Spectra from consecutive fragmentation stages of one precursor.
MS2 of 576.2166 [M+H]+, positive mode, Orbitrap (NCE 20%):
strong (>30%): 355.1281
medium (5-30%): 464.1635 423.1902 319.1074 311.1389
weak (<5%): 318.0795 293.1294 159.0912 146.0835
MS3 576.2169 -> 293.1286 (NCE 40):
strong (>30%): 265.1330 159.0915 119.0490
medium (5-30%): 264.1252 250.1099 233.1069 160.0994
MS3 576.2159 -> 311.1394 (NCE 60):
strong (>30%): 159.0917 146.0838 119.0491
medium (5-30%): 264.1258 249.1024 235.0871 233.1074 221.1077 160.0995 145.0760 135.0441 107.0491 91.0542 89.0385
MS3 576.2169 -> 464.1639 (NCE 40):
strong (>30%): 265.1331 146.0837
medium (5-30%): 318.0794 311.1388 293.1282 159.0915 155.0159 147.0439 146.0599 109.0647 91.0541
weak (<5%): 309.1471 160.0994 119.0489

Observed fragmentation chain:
C31H34N3O6S+ -(C13H17NO4S)-> C18H17N2O2+
C31H34N3O6S+ -(C13H15NO3S)-> C18H19N2O3+
C31H34N3O6S+ -(C6H8O2)-> C25H26N3O4S+
FORMULA: C31H33N3O6S
CLASS: Benzene and substituted derivatives / Benzenesulfonamides
SMILES: COc1cc(C(=O)NS(=O)(=O)c2ccccc2C)ccc1Cc1cn(C)c2ccc(NC(=O)OC3CCCC3)cc12
NAME: zafirlukast
